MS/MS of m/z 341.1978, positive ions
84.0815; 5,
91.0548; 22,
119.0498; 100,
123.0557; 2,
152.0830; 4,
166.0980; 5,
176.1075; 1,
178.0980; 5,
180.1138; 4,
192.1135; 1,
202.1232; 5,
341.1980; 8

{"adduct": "[M+H]+", "formula": "C19H24N4O2", "precursor_ion": "C19H25N4O2+", "groups": "amide; methoxy; benzene ring; pyrimidine", "smiles": "COc1nc(C)cc(N2CCCN(C(=O)c3cccc(C)c3)CC2)n1", "instrument": "Bruker timsTOF Pro 2", "collision_energy": "40 eV", "ccs": "177.7"}
